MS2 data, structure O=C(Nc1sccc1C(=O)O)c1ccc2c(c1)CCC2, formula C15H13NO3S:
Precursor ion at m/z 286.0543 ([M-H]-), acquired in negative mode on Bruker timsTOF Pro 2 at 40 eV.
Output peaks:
**w (up to 5%)** 117.0705 [C9H9-]
**m (5 to 30%)** 161.0610 240.0486 [C14H10NOS-]
**s (over 30%)** 96.9993 [C4H3NS-] 242.0653 [C14H12NOS-]
